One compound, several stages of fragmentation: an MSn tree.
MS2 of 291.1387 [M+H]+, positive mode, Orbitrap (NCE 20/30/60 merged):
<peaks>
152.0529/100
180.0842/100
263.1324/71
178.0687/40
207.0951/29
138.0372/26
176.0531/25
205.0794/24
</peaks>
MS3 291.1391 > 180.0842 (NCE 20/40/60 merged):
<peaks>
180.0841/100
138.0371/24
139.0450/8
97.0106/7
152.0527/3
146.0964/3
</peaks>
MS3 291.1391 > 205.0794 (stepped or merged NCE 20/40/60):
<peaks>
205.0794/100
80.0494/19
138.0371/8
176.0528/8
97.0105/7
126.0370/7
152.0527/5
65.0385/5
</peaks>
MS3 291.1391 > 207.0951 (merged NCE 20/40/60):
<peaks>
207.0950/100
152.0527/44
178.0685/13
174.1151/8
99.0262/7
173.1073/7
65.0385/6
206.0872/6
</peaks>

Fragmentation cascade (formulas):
C13H19N6S+ -(C3H5N5)-> C10H14NS+
C13H19N6S+ -(C2H6N4)-> C11H13N2S+
C13H19N6S+ -(C2H4N4)-> C11H15N2S+
Formula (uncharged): C13H18N6S
Molecular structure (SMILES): Cn1nnnc1N1CCCC(c2nc3c(s2)CCC3)C1
